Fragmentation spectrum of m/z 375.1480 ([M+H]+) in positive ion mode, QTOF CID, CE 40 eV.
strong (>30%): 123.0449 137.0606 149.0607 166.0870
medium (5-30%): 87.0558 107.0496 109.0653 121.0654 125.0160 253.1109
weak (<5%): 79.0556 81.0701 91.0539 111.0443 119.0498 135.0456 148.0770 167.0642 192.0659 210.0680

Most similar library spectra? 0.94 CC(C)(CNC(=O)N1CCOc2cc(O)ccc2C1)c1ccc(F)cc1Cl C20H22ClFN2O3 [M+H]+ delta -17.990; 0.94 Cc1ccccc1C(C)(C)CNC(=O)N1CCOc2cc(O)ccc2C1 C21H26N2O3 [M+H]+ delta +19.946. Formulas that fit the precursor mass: C20H23ClN2O3 (+2.7 ppm), C15H28F2O4S2 (+2.7 ppm), C12H28Cl2N6OS (-4.0 ppm); 106 CHNOPSFCl formulas within 10 ppm. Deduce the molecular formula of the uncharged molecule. C20H23ClN2O3. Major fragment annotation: 166.0870 C9H12NO2+; 149.0607 C9H9O2+; 137.0606 C8H9O2+; 123.0449 C7H7O2+; 121.0654 C8H9O+. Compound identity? N-[2-(3-chlorophenyl)-2-methylpropyl]-8-hydroxy-2,3,4,5-tetrahydro-1,4-benzoxazepine-4-carboxamide. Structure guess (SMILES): CC(C)(CNC(=O)N1CCOc2cc(O)ccc2C1)c1cccc(Cl)c1.
